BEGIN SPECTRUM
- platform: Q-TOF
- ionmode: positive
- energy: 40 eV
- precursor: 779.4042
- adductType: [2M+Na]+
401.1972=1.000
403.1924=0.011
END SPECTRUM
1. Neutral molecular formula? C19H27FN4O3
